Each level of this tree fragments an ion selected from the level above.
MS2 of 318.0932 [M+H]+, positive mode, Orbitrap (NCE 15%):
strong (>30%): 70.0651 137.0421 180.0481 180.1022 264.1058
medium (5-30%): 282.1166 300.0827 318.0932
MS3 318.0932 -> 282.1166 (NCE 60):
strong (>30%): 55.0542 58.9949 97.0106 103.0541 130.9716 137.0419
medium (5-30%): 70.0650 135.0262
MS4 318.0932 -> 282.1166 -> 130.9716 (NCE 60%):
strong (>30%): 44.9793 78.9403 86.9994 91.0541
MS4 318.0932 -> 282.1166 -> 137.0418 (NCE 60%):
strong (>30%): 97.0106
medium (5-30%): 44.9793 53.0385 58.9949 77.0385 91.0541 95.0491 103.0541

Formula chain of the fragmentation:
C14H21ClNO3S+ -(ClH)-> C14H20NO3S+ -(C6H11NO3)-> C8H9S+
formula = C14H20ClNO3S
smiles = O=C(NCCCCc1ccc(Cl)s1)C(O)C1(O)CCC1
